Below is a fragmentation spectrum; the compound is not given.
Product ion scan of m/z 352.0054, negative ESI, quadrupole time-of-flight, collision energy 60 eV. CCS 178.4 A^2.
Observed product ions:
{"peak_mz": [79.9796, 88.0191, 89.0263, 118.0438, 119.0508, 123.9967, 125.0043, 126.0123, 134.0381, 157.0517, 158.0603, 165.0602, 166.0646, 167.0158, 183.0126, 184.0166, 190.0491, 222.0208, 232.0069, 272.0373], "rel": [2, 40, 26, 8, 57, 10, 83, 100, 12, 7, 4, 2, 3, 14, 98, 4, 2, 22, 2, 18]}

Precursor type [M-H]-; M(neutral) = 352.0054 + 1.0073 = 353.0127 Da.
There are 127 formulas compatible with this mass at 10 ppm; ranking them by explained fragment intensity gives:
C15H12ClNO5S +0.6 ppm, 100%
C14H12NO6PS +1.1 ppm, 100%
C17H9ClN3O2P +1.7 ppm, 100%
Fragments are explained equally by C15H12ClNO5S and C14H12NO6PS; identified formula C15H12ClNO5S (+0.6 ppm, RDBE 10).
Working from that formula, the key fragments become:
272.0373 C14H10NO3S-, loss of CHClO2
183.0126 C8H7O3S-, loss of C7H4ClNO2
126.0123 C6H5ClN-, loss of C9H6O5S
119.0508 C8H7O-, loss of C7H4ClNO4S
88.0191 C6H2N-, loss of C9H9ClO5S
Each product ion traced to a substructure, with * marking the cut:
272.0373 *c1ccc(NS(=O)(=O)c2ccc3c(c2)CCO3)cc1*
183.0126 *S(=O)(=O)c1ccc2c(c1)CCO2
126.0123 *Nc1ccc(Cl)c(*)c1
119.0508 *c1ccc2c(c1)CCO2
Hit: 2-chloro-5-(2,3-dihydro-1-benzofuran-5-sulfonamido)benzoic acid, C15H12ClNO5S, O=C(O)c1cc(NS(=O)(=O)c2ccc3c(c2)CCO3)ccc1Cl
